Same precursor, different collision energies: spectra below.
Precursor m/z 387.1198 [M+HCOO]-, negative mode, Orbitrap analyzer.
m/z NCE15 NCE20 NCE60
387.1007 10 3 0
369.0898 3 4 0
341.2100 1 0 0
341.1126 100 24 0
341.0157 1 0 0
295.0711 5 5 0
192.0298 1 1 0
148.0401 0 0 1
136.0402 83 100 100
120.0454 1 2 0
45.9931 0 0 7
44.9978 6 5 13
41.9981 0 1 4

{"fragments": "136.0402 C7H6NO2-; 44.9978 CHO2-", "formula": "C18H18N2O5", "smiles": "CCOC(=O)C(Cc1ccc([N+](=O)[O-])cc1)NC(=O)c1ccccc1"}
